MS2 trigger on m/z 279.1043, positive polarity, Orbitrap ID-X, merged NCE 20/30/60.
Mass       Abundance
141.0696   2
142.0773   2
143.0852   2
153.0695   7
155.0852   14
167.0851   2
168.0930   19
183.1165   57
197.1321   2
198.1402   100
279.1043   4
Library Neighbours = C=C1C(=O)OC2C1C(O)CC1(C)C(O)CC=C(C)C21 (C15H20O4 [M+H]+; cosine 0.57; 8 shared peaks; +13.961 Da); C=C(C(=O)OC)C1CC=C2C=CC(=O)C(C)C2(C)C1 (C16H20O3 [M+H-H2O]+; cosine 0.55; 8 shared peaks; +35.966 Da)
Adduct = [M+H]+
Formula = C15H18O3S
Fragments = 198.1402 C15H18+; 183.1165 C14H15+; 155.0852 C12H11+
Rdbe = 7
Smiles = Cc1cc(S(=O)(=O)O)c2c(C)ccc(C(C)C)cc1-2
Name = Gualenic acid
